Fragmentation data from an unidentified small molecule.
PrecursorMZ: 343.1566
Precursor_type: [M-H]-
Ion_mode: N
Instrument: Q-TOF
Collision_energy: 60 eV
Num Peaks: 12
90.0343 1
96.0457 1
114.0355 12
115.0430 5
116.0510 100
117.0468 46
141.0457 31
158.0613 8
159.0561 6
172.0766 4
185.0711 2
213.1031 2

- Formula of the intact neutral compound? C21H20N4O
- Deduced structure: N#Cc1ccc(N2CCC(NC(=O)c3cccc4cc[nH]c34)CC2)cc1
